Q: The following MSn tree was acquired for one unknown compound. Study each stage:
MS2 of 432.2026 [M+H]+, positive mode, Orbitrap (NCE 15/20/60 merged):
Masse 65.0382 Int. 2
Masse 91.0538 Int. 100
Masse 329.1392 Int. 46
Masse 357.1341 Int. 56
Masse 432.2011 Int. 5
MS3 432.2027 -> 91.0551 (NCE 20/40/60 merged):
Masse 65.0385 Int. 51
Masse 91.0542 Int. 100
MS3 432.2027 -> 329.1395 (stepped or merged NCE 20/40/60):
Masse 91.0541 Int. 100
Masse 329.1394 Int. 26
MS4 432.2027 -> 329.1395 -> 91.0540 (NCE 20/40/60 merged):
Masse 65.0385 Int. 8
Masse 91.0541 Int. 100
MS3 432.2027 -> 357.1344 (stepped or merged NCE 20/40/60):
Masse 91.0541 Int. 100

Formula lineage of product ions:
C24H26N5O3+ -(C17H19N5O3)-> C7H7+
C24H26N5O3+ -(C4H9NO2)-> C20H17N4O+ -(C13H10N4O)-> C7H7+
C24H26N5O3+ -(C3H9NO)-> C21H17N4O2+
{"formula": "C24H25N5O3", "name": "2-{4-BENZYL-5-METHYL-7-OXO-2-PHENYL-4H,7H-[1,2,4]TRIAZOLO[1,5-A]PYRIMIDIN-6-YL}-N-(2-METHOXYETHYL)ACETAMIDE", "smiles": "COCCNC(=O)Cc1c(C)n(Cc2ccccc2)c2nc(-c3ccccc3)nn2c1=O"}
